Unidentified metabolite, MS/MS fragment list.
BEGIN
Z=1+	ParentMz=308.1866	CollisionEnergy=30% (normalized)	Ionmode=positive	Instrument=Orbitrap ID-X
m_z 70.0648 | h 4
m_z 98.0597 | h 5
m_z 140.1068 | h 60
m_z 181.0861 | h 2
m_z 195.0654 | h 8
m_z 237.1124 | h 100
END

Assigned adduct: [M+H]+. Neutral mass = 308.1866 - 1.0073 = 307.1793 Da.
Within 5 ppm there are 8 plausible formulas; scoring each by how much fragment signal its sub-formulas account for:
C14H26FNO5 -0.6 ppm, 39%
C10H25N7O2S +0.9 ppm, 39%
C17H25NO4 +3.1 ppm, 100%
C15H27F2NOS +3.8 ppm, 100%
C15H22FN5O -4.9 ppm, 39%
Coverage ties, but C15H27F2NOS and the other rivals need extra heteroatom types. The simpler C17H25NO4 is right (+3.1 ppm; RDBE 6).
How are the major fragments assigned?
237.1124 C13H17O4+, loss of pyrrolidine (C4H9N)
195.0654 C10H11O4+, loss of C7H15N
140.1068 C8H14NO+, loss of C9H12O3
98.0597 C5H8NO+, loss of C12H18O3
70.0648 C4H8N+, loss of C13H18O4; pyrrolinium (proline/pyrrolidine immonium)
Portions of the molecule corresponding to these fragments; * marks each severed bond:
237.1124 *CCCC(=O)c1c(OC)cc(OC)cc1OC
195.0654 *C(=O)c1c(OC)cc(OC)cc1OC
140.1068 *C(=O)CCCN1CCCC1
70.0648 *N1CCCC1
Pretty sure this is Buflomedil, C17H25NO4, SMILES COc1cc(OC)c(C(=O)CCCN2CCCC2)c(OC)c1.
Compound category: Organic oxygen compounds > Organooxygen compounds > Carbonyl compounds
